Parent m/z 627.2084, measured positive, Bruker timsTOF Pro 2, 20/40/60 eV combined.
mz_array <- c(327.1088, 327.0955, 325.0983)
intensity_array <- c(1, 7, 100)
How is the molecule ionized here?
[2M+Na]+
Empirical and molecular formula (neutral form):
C16H18N2O2S
Fragment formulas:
325.0983 C16H18N2NaO2S+
